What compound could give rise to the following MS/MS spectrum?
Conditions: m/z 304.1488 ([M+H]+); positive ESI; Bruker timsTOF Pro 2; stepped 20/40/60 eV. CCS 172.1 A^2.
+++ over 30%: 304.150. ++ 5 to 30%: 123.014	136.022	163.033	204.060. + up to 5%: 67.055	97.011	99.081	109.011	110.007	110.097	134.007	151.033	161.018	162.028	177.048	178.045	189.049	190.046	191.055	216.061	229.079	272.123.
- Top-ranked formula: C16H21N3OS
- Elucidated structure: c1ccc(-c2cncc(N3CCCC(C)(OC)CC3)n2)s1
